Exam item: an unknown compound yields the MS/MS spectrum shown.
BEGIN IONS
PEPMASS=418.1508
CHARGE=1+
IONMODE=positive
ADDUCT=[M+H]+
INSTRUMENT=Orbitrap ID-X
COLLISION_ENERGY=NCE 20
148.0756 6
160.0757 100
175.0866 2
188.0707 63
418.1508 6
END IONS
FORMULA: C22H19N5O4
SMILES: CC1(c2cccc(-c3noc(CN4CCc5ccccc5C4=O)n3)c2)NC(=O)NC1=O
